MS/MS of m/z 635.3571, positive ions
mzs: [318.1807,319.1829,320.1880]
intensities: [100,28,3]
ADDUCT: [2M+H]+
FORMULA: C17H23N3O3
INSTRUMENT: Bruker timsTOF Pro 2
COLLISION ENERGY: 20 eV
CCS: 251.4
